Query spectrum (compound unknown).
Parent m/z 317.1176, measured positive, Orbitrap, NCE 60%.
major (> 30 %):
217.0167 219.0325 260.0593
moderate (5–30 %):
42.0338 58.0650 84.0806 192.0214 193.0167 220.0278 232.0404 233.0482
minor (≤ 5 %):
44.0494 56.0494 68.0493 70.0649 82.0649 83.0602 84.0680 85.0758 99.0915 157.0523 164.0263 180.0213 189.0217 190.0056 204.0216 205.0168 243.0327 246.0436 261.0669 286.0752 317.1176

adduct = [M+H]+
formula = C16H17ClN4O
name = H4 Receptor antagonist 1
smiles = Cc1nc(N2CCN(C)CC2)c2oc3ccc(Cl)cc3c2n1
